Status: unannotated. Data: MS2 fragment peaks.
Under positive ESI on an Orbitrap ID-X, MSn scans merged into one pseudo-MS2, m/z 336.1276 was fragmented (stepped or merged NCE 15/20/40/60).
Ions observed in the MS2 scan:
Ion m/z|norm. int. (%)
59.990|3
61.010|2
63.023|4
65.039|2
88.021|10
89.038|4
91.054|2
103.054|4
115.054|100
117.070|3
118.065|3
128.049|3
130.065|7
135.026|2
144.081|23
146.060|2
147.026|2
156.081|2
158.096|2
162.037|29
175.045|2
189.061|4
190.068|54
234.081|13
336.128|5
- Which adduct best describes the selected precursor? [M+H]+
- Monoisotopic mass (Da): 335.1205
- What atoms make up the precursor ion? C18H18N5S+
- MS2 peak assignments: 234.081 C10H12N5S+, 190.068 C11H12NS+, 144.081 C10H10N+, 115.054 C9H7+, 88.021 C3H6NS+
- Can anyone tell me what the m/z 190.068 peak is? C11H12NS+
- Identify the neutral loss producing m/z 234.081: C8H6
- Give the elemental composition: C18H17N5S
- Degree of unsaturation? 13
- What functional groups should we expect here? secondary amine, thioether, benzene ring, alkyne
- Can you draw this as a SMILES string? C(#Cc1ccccc1)CNCCSc1nnnn1-c1ccccc1
